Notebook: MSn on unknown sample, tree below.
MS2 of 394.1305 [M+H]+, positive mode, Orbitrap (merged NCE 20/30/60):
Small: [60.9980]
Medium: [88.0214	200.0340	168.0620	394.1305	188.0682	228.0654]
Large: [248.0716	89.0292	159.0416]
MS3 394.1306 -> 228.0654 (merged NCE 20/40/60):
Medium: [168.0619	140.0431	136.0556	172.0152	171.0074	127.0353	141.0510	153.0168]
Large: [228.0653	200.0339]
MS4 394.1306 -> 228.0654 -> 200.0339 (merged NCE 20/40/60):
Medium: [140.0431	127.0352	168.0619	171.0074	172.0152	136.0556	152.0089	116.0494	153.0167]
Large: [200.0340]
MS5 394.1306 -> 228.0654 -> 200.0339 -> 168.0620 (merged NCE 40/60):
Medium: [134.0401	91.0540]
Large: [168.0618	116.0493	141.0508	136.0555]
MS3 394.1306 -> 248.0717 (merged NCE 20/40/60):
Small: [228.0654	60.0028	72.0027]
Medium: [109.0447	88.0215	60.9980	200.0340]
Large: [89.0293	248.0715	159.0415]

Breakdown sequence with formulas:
C18H19F3N5S+ -(C7H7FN4)-> C11H12F2NS+ -(C2H4)-> C9H8F2NS+ -(S)-> C9H8F2N+
C18H19F3N5S+ -(C7H6N4)-> C11H13F3NS+
What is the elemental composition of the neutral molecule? C18H18F3N5S
Putative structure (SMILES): FC(F)(F)c1ccccc1CNCCCSc1nnnn1-c1ccccc1
